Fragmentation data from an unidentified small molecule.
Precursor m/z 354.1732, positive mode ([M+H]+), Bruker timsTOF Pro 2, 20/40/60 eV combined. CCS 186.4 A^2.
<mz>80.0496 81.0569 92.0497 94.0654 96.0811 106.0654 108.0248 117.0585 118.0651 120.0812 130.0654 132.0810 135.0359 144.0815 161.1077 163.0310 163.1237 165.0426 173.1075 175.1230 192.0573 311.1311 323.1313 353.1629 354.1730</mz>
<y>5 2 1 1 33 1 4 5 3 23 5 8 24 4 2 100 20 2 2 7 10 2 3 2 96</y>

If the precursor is [M+H]+, then M = 354.1732 - 1.0073 = 353.1659 Da.
Formula: C19H20FN5O, +2.1 ppm, RDBE 12 (one of 45 candidates at 10 ppm).
Here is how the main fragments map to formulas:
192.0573 C9H7FN3O+, loss of C10H14N2
175.1230 C11H15N2+, loss of C8H6FN3O
163.0310 C8H4FN2O+, loss of C11H17N3
135.0359 C7H4FN2+, loss of C12H17N3O
132.0810 C9H10N+, loss of C10H11FN4O
130.0654 C9H8N+, loss of C10H13FN4O
120.0812 C8H10N+, loss of C11H11FN4O
96.0811 C6H10N+, loss of C13H11FN4O
80.0496 C5H6N+, loss of C14H15FN4O
Solution: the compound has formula C19H20FN5O and SMILES CN1CCC(CNC(=O)c2cc(F)cc3[nH]cnc23)C1c1cccnc1.
